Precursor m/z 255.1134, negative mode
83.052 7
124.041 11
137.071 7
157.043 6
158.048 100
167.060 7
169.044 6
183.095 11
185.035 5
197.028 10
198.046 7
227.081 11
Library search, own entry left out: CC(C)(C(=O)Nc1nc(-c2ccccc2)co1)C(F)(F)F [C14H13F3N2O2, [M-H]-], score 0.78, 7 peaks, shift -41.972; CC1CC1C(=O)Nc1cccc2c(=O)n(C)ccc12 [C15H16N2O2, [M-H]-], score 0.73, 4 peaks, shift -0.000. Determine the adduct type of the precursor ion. [M-H]-. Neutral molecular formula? C15H16N2O2. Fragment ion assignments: 227.081 C13H11N2O2-; 198.046 C11H6N2O2-; 183.095 C12H11N2-; 158.048 C9H6N2O-; 137.071 C7H9N2O-. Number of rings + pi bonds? 9. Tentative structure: CC1(C(=O)Nc2nc(-c3ccccc3)co2)CCC1. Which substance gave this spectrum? 1-methyl-N-(4-phenyl-1,3-oxazol-2-yl)cyclobutane-1-carboxamide. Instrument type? Bruker timsTOF Pro 2. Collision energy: 40 eV. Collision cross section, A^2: 168.4.
